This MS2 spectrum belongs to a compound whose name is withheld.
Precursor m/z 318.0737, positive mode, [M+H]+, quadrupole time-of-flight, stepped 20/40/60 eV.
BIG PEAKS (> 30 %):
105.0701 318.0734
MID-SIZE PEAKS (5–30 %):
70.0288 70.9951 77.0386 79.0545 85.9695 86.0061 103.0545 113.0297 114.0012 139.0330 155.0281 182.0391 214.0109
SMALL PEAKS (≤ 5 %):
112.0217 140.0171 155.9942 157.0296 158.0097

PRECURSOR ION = C15H16N3OS2+
FRAGMENTS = 214.0109 C7H8N3OS2+; 182.0391 C7H8N3OS+; 114.0012 C4H4NOS+; 113.0297 C5H7NS+; 105.0701 C8H9+; 85.9695 C2NOS+; 79.0545 C6H7+; 77.0386 C6H5+
FORMULA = C15H15N3OS2
GROUPS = thioether, benzene ring, thiazole
SMILES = S(CCc1ccccc1)c1nnc(-c2sc(C)nc2C)o1
